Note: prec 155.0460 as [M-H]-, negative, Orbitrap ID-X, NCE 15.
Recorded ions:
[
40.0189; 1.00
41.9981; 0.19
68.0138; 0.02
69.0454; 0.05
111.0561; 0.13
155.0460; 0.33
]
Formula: C6H8N2O3
Smiles: CCn1[nH]c(C(=O)O)cc1=O
Name: 1-ethyl-5-hydroxy-1H-pyrazole-3-carboxylic acid
